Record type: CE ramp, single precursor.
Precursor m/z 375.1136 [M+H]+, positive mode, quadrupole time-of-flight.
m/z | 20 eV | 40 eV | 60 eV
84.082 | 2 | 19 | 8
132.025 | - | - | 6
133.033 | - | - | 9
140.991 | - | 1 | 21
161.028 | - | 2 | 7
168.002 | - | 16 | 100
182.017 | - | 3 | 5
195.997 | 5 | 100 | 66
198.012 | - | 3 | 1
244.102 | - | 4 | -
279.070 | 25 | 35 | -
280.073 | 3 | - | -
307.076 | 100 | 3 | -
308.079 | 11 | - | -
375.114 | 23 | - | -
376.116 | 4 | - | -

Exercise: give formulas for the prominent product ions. 307.076 C14H13ClFN4O+, 84.082 C5H10N+. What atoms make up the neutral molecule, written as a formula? C17H16ClFN6O. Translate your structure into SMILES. O=C(c1cn(-c2cccc(Cl)c2F)nn1)N1CCCC1Cn1ccnc1.
